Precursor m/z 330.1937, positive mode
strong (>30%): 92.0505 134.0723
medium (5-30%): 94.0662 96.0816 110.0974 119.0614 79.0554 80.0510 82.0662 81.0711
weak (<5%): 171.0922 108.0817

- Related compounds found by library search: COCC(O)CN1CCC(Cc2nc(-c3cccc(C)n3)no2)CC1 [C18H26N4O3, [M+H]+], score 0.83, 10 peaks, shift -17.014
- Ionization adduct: [M+H]+
- Which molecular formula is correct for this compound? C17H23N5O2
- Annotated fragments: 134.0723 C7H8N3+, 119.0614 C7H7N2+, 110.0974 C7H12N+, 96.0816 C6H10N+, 94.0662 C6H8N+, 92.0505 C6H6N+, 80.0510 C5H6N+, 79.0554 C6H7+
- Propose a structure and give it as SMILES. CNC(=O)CN1CCC(Cc2nc(-c3cccc(C)n3)no2)CC1
- Instrument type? Bruker timsTOF Pro 2
- CE: 60 eV
- Collision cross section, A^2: 252.7
